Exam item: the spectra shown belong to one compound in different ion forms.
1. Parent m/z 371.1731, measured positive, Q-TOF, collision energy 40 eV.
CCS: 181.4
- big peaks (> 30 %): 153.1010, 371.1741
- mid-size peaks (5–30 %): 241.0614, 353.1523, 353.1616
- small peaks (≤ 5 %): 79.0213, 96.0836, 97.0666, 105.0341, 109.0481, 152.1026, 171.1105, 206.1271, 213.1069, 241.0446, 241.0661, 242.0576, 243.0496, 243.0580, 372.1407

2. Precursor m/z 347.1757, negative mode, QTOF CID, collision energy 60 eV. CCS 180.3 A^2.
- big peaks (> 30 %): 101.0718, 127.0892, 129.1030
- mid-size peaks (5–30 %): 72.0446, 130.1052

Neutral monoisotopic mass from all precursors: 348.1839 from 371.1731 as [M+Na]+, 348.1830 from 347.1757 as [M-H]-.
{"formula": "C14H28N4O4S", "fragments": "from the [M+Na]+ precursor, 353.1616 C14H26N4NaO3S+, 241.0614 C8H14N2NaO3S+, 153.1010 C6H14N2NaO+", "name": "N-ethyl-2-[ethyl({[(1-methanesulfonylpiperidin-4-yl)methyl]carbamoyl})amino]acetamide", "smiles": "C1CC(CNC(=O)N(CC)CC(=O)NCC)CCN1S(C)(=O)=O"}
